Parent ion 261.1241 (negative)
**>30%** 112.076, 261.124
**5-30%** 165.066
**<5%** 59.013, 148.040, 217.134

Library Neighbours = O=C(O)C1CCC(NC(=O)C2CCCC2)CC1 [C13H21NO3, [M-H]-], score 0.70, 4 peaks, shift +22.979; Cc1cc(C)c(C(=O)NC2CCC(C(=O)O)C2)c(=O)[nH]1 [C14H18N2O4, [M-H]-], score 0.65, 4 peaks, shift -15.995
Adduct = [M-H]-
Formula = C14H18N2O3
Fragments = 217.134 C13H17N2O-, 165.066 C8H9N2O2-, 112.076 C6H10NO-
Neutral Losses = CO2 (carbon dioxide) to 217.134
Smiles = c1(C(CC(=O)O)NC(=O)C2CCCC2)ccccn1
Instrument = Orbitrap ID-X
Collision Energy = NCE 20%
